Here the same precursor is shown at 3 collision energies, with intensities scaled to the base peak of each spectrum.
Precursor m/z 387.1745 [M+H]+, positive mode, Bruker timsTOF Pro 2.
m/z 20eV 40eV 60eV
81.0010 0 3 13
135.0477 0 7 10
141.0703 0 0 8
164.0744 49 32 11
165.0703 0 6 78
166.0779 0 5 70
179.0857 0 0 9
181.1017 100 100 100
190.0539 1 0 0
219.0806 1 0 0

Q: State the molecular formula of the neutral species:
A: C21H26N2O3S
Q: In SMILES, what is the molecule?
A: Cc1cc(CNC(=O)N2CCS(=O)(=O)CC(C)C2)ccc1-c1ccccc1
